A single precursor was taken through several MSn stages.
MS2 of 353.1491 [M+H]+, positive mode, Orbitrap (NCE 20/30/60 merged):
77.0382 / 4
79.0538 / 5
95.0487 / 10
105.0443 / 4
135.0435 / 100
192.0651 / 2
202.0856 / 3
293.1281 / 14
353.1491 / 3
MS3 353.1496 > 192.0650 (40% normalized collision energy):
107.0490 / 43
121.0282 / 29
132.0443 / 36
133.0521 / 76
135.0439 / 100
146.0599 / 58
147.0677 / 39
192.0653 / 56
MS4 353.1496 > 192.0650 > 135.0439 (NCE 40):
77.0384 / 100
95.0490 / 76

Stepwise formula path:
C20H21N2O4+ -(C10H11NO)-> C10H10NO3+ -(C2H3NO)-> C8H7O2+
FORMULA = C20H20N2O4
SMILES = COC(=O)C(Cc1c[nH]c2ccccc12)NC(=O)c1ccccc1OC
